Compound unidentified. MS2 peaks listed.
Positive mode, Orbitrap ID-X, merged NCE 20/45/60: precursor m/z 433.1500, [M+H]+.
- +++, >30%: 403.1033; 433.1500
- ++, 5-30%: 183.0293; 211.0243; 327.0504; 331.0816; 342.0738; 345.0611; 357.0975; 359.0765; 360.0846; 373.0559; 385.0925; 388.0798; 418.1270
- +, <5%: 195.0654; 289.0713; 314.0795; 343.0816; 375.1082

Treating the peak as [M+H]+ leaves a neutral of 433.1500 - 1.0073 = 432.1427 Da.
5 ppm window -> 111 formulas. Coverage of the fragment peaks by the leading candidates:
C15H24N6O7S 0.0 ppm, 85%
C17H21N8O4P +0.9 ppm, 91%
C18H35Cl2O3PS +1.3 ppm, 84%
C18H20F4N4O4 +1.5 ppm, 90%
C22H24O9 +1.6 ppm, 91%
Parsimony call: C22H24O9 (+1.6 ppm, RDBE 11) beats C17H21N8O4P, which covers the fragments equally but needs more heteroatom kinds.
The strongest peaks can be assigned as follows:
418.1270 C21H22O9+, loss of a methyl radical (CH3)
403.1033 C20H19O9+, loss of C2H6
385.0925 C20H17O8+, loss of C2H8O
375.1082 C19H19O8+, loss of C3H6O
357.0975 C19H17O7+, loss of C3H8O2
What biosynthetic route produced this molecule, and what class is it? Shikimates and Phenylpropanoids / Flavonoids
Give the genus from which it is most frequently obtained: Murraya
Final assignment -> Hibiscetin heptamethyl ether, C22H24O9, COc1cc(-c2oc3c(OC)c(OC)cc(OC)c3c(=O)c2OC)cc(OC)c1OC
